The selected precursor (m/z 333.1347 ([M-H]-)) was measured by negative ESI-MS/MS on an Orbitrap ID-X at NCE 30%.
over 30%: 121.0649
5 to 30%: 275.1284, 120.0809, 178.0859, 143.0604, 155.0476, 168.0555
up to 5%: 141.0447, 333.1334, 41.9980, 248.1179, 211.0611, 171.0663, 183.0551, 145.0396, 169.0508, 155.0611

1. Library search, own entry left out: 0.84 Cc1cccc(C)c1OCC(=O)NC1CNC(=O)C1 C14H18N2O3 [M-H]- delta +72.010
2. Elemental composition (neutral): C19H18N4O2
3. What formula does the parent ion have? C19H17N4O2-
4. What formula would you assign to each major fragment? 275.1284 C17H15N4-, 155.0476 C9H5N3-, 143.0604 C9H7N2-, 121.0649 C8H9O-, 120.0809 C8H10N-
5. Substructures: amide; benzene ring
6. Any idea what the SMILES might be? Cc1cc(C)cc(OCC(=O)NN=Cc2cnc3ccccc3n2)c1
7. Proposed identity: 2-(3,5-dimethylphenoxy)-N'-(2-quinoxalinylmethylene)acetohydrazide
